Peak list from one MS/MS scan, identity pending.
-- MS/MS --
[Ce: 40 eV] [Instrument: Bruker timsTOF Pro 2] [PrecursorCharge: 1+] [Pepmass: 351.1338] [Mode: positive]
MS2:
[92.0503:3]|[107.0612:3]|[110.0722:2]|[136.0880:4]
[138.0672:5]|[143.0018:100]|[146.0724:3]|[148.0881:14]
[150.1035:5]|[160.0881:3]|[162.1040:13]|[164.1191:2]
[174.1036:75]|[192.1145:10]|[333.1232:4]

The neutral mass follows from [M+H]+ as 351.1338 - 1.0073 = 350.1265 Da.
Exam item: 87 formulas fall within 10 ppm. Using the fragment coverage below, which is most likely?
C20H18N2O4 -0.4 ppm, 100%
C10H16F2N8O4 +0.8 ppm, 100%
C15H19ClN6O2 +2.1 ppm, 100%
C13H18N8O2S -2.3 ppm, 100%
Spectrum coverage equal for C15H19ClN6O2 and C20H18N2O4. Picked C15H19ClN6O2, +2.1 ppm, RDBE 9.
So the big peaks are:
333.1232 C15H18ClN6O+, loss of water (H2O)
143.0018 C5H4ClN2O+, loss of C10H16N4O
107.0612 C6H7N2+, loss of C9H13ClN4O2
Portions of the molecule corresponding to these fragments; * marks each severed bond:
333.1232 *C(CCC(*)c1nc(C2CC2)n[nH]1)CNC(=O)c1c(Cl)cnn1C
143.0018 *C(=O)c1c(Cl)cnn1C
Structure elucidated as C(NC(=O)c1c(Cl)cnn1C)C1CCC(c2nc(C3CC3)n[nH]2)O1; its formula is C15H19ClN6O2.
Closely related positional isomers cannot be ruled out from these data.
